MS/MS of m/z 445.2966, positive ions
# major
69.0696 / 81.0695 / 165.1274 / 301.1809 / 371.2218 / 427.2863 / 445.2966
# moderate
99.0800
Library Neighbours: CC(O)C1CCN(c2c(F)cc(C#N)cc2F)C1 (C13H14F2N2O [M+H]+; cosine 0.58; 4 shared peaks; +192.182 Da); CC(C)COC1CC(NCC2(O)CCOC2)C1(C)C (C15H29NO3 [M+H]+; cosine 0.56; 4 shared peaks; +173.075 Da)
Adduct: [M+H-2H2O]+
Neutral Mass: 480.3087
Candidate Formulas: C26H45N2O4P (-2.6 ppm), C18H41FN10O2S (-2.9 ppm), C23H40F4N4O2 (+3.6 ppm), C27H44O7 (+3.6 ppm); 40 CHNOPSFCl formulas within 5 ppm
Formula: C27H44O7
Fragments: 427.2863 C27H39O4+, 371.2218 C23H31O4+, 69.0696 C5H9+
Rdbe: 6
Name: 20-HYDROXYECDYSONE
Smiles: CC(C)(O)CCC(O)C(C)(O)C1CCC2(O)C3=CC(=O)C4CC(O)C(O)CC4(C)C3CCC12C
Reported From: Rhaponticum carthamoides, Ajuga reptans, Rhaponticum integrifolium, Spinacia oleracea, among others
Instrument: Orbitrap ID-X
Collision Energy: stepped or merged NCE 20/30/60
